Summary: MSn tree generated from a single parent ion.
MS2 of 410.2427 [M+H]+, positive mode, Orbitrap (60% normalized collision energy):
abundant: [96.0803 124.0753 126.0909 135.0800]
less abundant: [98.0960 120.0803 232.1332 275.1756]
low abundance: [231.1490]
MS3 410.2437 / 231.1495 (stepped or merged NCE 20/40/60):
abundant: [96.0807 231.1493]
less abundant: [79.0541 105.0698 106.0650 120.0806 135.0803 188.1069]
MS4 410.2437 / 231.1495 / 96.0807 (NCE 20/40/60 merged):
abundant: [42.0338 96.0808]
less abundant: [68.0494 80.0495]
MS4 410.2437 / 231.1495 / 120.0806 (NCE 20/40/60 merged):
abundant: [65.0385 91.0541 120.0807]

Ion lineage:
C24H32N3O3+, minus C10H13NO2 gives C14H19N2O+, minus C8H9NO gives C6H10N+
C24H32N3O3+, minus C10H13NO2 gives C14H19N2O+, minus C6H9NO gives C8H10N+
Which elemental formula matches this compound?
C24H31N3O3
Predicted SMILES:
COc1ccc(CCNC(=O)C2CCN(CC(=O)Nc3ccc(C)cc3)CC2)cc1
